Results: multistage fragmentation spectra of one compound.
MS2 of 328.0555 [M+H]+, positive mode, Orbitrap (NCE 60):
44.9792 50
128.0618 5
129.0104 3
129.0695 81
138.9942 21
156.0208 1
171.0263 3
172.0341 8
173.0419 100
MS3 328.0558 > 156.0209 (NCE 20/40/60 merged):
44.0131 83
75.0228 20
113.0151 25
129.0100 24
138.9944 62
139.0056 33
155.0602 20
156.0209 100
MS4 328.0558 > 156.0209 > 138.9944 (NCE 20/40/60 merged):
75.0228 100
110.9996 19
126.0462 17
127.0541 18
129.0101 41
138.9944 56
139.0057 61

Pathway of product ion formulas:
C18H15ClNOS+ -(C11H8S)-> C7H7ClNO+ -(H3N)-> C7H4ClO+
1. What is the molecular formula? C18H14ClNOS
2. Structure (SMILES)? O=C(NCc1ccccc1-c1ccsc1)c1cccc(Cl)c1
